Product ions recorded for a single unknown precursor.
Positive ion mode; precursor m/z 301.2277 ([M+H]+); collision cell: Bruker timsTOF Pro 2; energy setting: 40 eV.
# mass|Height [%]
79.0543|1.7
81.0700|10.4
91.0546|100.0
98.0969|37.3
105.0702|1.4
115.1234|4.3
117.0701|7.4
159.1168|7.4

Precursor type [M+H]+; M(neutral) = 301.2277 - 1.0073 = 300.2204 Da.
Tolerance 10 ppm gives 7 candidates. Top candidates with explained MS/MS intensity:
C19H28N2O +0.9 ppm, 100%
C16H29FN2O2 -2.9 ppm, 32%
C17H33O2P -4.6 ppm, 7%
C12H25FN8 +6.0 ppm, 91%
Since C19H28N2O explains more fragment intensity than any rival, it was chosen (+0.9 ppm, RDBE 7).
Working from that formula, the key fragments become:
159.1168 C12H15+, loss of C7H14N2O
117.0701 C9H9+, loss of C10H20N2O
115.1234 C6H15N2+, loss of C13H14O
98.0969 C6H12N+, loss of C13H17NO
91.0546 C7H7+, loss of C12H22N2O; benzyl/tropylium
81.0700 C6H9+, loss of C13H20N2O
ID: c1ccc(C2CCC(C(=O)N3CCC(N)CC3C)CC2)cc1  FORMULA: C19H28N2O
